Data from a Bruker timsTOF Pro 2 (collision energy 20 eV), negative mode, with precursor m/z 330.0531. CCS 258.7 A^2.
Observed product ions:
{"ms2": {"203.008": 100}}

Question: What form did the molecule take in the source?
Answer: [M-H]-
Question: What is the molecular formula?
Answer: C13H12F3N3O2S
Question: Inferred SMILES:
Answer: CN(Cc1ccsc1)C(=O)Nc1cc(C(F)(F)F)c[nH]c1=O
Question: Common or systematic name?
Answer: 3-methyl-1-[2-oxo-5-(trifluoromethyl)-1,2-dihydropyridin-3-yl]-3-[(thiophen-3-yl)methyl]urea
